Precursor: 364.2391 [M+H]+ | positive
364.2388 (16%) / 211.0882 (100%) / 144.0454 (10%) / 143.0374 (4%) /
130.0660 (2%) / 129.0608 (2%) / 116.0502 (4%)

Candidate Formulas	C10H28F3N9O2 (0.0 ppm), C23H29N3O (+2.1 ppm), C16H26FN9 (+6.3 ppm), C20H33N3OS (-7.2 ppm); 19 CHNOPSFCl formulas within 10 ppm
Formula	C23H29N3O
Smiles	N#CCCCn1cc(C(=O)N(CC2CCCCC2)C2CC2)c2ccccc21
Name	1-(3-cyanopropyl)-N-(cyclohexylmethyl)-N-cyclopropyl-1H-indole-3-carboxamide
Instrument	Bruker timsTOF Pro 2
Collision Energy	stepped 20/40/60 eV
Ccs	191.5
